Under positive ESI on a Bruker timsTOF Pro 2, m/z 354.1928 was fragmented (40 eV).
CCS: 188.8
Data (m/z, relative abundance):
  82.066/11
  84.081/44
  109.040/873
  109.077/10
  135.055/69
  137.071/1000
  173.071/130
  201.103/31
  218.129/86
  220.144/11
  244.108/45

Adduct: [M+H]+
Neutral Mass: 353.1852
Fragments: 244.108 C13H14N3O2+; 218.129 C12H16N3O+; 201.103 C12H13N2O+; 173.071 C10H9N2O+; 137.071 C7H9N2O+; 135.055 C7H7N2O+; 109.040 C5H5N2O+; 84.081 C5H10N+
Formula: C19H23N5O2
Rdbe: 11
Groups: amide, benzene ring, piperidine, imidazole, pyrazole
Smiles: CCn1nc(C)cc1C(=O)N1CCC(n2c(=O)[nH]c3ccccc32)CC1
